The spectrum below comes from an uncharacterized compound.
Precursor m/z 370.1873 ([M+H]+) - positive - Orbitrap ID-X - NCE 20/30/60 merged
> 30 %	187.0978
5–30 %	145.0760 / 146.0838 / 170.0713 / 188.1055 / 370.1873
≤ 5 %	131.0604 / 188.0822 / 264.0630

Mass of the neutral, [M+H]+ basis: 370.1873 - 1.0073 = 369.1800 Da
5 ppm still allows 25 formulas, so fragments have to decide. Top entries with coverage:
C19H23N5O3 -0.2 ppm, 99%
C17H25F2N5S +0.4 ppm, 98%
C14H24ClN9O +2.1 ppm, 86%
C13H24N9O2P +2.6 ppm, 99%
Result: C19H23N5O3 (-0.2 ppm, RDBE 11). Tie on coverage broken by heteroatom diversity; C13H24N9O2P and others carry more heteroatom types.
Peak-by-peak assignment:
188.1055 C10H12N4+, loss of C9H12NO3
187.0978 C10H11N4+, loss of C9H13NO3
170.0713 C10H8N3+, loss of C9H16N2O3
The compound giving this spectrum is trimetrexate, C19H23N5O3, SMILES COc1cc(NCc2ccc3nc(N)nc(N)c3c2C)cc(OC)c1OC.
